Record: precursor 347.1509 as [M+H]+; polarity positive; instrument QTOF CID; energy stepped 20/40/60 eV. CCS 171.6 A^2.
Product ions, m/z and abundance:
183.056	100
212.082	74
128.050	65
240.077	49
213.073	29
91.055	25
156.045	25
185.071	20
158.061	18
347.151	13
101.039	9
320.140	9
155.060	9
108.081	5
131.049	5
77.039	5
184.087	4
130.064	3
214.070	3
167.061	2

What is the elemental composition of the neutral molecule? C20H18N4O2
Structure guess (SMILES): O=C(CNC(=O)c1ccccc1-c1cncnc1)NCc1ccccc1
